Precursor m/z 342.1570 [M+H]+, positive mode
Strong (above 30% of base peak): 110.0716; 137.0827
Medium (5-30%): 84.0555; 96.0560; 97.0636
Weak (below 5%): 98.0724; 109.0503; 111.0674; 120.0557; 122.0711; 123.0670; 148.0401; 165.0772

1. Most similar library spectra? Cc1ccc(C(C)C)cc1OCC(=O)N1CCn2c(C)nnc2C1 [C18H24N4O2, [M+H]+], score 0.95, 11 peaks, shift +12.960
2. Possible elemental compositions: C14H26ClF2N3S (-2.0 ppm), C16H27Cl2F2N (+2.5 ppm), C17H19N5O3 (+2.7 ppm), C14H21ClFN7 (-9.9 ppm); 44 CHNOPSFCl formulas within 10 ppm
3. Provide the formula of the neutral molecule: C17H19N5O3
4. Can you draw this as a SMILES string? CCOc1cc(C#N)ccc1OCC(=O)N1CCn2c(C)nnc2C1
5. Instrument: Bruker timsTOF Pro 2
6. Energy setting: 60 eV
7. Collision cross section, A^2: 175.3
